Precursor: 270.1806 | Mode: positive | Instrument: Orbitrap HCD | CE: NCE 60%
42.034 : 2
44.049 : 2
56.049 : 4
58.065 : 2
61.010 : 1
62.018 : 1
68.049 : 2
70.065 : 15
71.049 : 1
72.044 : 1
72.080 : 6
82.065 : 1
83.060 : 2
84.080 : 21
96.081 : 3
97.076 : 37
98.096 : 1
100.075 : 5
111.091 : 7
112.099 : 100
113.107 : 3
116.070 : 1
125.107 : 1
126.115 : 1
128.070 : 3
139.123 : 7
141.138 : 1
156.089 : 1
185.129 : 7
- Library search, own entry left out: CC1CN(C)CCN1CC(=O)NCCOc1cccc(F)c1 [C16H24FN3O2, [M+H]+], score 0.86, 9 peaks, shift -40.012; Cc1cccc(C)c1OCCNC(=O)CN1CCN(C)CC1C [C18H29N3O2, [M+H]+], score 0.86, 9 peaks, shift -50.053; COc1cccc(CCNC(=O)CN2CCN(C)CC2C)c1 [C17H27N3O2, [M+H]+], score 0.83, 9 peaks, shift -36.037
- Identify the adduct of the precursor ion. [M+H]+
- Formulas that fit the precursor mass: C11H25F2N3S (-1.5 ppm), C7H24N7O2P (+1.5 ppm), C13H23N3O3 (-2.3 ppm); 5 CHNOPSFCl formulas within 5 ppm
- What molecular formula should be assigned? C13H23N3O3
- Proposed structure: CC(C(=O)O)N1CCN(C(C)C(=O)NC2CC2)CC1
